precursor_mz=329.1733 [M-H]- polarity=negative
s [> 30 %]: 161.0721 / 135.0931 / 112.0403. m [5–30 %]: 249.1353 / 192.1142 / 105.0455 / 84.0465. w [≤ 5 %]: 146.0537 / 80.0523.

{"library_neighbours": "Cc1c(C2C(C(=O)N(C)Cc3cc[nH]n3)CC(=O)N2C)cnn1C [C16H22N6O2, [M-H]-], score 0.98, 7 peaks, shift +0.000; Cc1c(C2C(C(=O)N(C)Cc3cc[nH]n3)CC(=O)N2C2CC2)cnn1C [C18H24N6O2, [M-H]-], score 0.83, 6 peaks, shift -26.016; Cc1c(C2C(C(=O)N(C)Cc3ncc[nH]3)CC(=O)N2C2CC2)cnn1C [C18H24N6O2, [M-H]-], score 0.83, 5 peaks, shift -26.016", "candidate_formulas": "C16H22N6O2 (+0.5 ppm), C10H28Cl2N8 (-2.5 ppm), C18H28F2OS (-7.0 ppm), C8H27ClN10S (-7.2 ppm); 35 CHNOPSFCl formulas within 10 ppm", "formula": "C16H22N6O2", "fragments": "161.0721 C9H9N2O-; 135.0931 C8H11N2-; 112.0403 C5H6NO2-", "rdbe": "9", "smiles": "N1(C)C(=O)CC(C(=O)N(C)Cc2ncc[nH]2)C1c1cnn(C)c1C", "instrument": "Bruker timsTOF Pro 2", "collision_energy": "40 eV", "ccs": "176.2"}
